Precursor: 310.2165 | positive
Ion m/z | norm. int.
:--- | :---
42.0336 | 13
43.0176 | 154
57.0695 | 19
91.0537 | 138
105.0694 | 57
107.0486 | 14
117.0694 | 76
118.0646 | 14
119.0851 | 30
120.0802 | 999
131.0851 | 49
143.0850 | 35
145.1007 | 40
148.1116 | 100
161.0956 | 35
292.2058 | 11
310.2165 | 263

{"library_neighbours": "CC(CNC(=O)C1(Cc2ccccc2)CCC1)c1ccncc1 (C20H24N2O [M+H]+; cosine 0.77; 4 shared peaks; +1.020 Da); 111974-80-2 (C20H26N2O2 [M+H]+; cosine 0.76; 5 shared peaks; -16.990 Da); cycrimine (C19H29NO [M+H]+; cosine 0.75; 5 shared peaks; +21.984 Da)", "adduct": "[M+H]+", "formula": "C21H27NO", "diagnostic_ions": "91.0537 = benzyl/tropylium", "smiles": "C1(C)C(c2ccccc2)N(C)C(c2ccccc2)C(C)C1(C)O", "instrument": "Orbitrap ID-X", "collision_energy": "NCE 45%"}
